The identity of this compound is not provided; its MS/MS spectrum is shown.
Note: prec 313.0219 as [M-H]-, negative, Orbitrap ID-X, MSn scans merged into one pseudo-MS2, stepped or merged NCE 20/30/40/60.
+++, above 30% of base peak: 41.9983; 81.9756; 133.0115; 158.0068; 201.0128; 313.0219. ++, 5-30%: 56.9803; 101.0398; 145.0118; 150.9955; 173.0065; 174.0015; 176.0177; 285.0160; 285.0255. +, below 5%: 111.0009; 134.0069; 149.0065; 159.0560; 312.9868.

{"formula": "C16H11ClN2OS", "smiles": "O=C(NN=Cc1cccc(Cl)c1)c1csc2ccccc12"}
